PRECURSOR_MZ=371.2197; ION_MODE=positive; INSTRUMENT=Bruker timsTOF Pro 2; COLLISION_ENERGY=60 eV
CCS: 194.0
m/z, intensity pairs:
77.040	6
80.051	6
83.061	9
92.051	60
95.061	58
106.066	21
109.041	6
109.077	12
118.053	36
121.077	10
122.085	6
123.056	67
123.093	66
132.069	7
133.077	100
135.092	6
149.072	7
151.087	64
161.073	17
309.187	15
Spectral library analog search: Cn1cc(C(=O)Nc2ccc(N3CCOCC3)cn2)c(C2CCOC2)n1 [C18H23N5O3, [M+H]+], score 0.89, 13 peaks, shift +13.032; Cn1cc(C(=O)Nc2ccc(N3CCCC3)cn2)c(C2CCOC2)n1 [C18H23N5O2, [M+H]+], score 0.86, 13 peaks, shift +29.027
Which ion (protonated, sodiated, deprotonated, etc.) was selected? [M+H]+
Formula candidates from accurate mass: C19H26N6O2 (+1.9 ppm), C16H30N6O2S (-7.2 ppm), C16H36ClN2O3P (-7.5 ppm), C24H26N4 (-9.0 ppm); 50 CHNOPSFCl formulas within 10 ppm
Which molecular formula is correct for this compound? C19H26N6O2
Major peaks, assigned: 151.087 C8H11N2O+; 133.077 C8H9N2+; 123.093 C7H11N2+; 123.056 C6H7N2O+; 92.051 C6H6N+
Unsaturation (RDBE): 10
Tentative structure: CN1CCN(c2ccc(NC(=O)c3cn(C)nc3C3CCOC3)nc2)CC1
